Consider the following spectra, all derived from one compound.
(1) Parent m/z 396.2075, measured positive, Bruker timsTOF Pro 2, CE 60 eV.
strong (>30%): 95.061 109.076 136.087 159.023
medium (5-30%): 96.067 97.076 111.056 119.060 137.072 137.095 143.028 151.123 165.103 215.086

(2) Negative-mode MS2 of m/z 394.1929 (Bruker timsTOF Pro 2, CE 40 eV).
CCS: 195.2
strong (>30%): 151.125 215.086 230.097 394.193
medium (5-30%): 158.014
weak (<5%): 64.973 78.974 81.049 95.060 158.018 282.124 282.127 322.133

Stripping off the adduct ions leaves 395.2002 from 396.2075 as [M+H]+, 395.2002 from 394.1929 as [M-H]-.
Q: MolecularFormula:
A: C18H29N5O3S
Q: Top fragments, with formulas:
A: from the [M-H]- precursor, 230.097 C9H16N3O2S-, 151.125 C9H15N2-
Q: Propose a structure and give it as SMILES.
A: Cc1nn(CC(C)C)c(C)c1S(=O)(=O)NC1CCCOC1c1cnn(C)c1
